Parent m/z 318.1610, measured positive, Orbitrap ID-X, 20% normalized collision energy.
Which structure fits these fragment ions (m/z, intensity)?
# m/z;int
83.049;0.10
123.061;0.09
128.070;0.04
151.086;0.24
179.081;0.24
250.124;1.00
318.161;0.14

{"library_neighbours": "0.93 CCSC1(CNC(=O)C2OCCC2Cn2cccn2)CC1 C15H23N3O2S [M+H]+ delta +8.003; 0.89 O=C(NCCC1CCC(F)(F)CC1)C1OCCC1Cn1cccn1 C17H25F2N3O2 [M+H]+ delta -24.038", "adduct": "[M+H]+", "candidate_formulas": "C17H20FN3O2 (-0.7 ppm), C8H22F2N7O2P (-1.1 ppm), C10H20FN9S (-2.9 ppm), C14H21F2N3O3 (-4.3 ppm), C12H23N5O3S (+4.9 ppm); 16 CHNOPSFCl formulas within 5 ppm", "formula": "C17H20FN3O2", "fragments": "250.124 C14H17FNO2+; 179.081 C9H11N2O2+; 151.086 C8H11N2O+; 123.061 C8H8F+; 83.049 C5H7O+", "rdbe": "9", "smiles": "Cc1ccc(CNC(=O)C2OCCC2Cn2cccn2)cc1F"}
